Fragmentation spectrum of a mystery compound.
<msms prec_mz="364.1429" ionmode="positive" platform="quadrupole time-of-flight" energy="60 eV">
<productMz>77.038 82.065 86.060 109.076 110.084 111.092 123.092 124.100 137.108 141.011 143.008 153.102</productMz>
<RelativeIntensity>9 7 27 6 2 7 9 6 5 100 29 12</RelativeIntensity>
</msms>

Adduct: [M+H]+
Precursor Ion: C18H23ClN3O3+
Formula: C18H22ClN3O3
Rdbe: 9
Groups: amide; phenol; benzene ring; morpholine; pyrazole; aryl chloride
Smiles: Cc1nn(C)c(C)c1C1COCCN1C(=O)Cc1ccc(O)cc1Cl
